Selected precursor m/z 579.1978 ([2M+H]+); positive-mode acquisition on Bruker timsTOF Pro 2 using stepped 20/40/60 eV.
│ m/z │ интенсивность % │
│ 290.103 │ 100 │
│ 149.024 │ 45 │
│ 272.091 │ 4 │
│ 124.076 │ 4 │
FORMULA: C15H15NO5
SMILES: c1ccc(C(=O)N2C3CCC2C(C(=O)O)C3)c2c1OCO2
